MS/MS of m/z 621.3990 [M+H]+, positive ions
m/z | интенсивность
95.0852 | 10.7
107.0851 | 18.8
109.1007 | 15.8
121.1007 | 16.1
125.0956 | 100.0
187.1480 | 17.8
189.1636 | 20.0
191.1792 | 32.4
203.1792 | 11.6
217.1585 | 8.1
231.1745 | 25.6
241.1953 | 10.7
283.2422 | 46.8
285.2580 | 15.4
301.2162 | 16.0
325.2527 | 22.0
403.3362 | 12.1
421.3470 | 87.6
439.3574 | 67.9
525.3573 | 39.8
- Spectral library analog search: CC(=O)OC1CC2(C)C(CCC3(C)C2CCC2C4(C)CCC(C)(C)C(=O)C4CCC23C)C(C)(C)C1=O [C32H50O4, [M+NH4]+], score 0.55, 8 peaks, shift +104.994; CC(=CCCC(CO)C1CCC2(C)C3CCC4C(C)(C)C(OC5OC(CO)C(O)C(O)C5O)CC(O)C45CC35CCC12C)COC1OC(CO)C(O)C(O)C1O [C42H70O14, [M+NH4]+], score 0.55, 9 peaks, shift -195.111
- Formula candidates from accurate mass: C35H56O9 (-1.1 ppm), C33H56ClF3N2O3 (-2.3 ppm), C32H48F4N8 (-3.4 ppm), C32H51ClF2N8 (+3.9 ppm); 137 CHNOPSFCl formulas within 5 ppm
- Identify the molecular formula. C35H56O9
- Compound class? Triterpenoids
- Which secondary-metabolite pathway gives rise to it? Terpenoids; Triterpenoids
- Suggested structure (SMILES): C=C(C)C(O)CCC(C)(O)C1(O)CCC2(C)C1C(OC(C)=O)CC1C3(C)CCC(OC(=O)CC(=O)O)C(C)(C)C3CCC12C
- In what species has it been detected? Betula pendula
- Which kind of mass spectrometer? Orbitrap ID-X
- Collision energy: 20% (normalized)
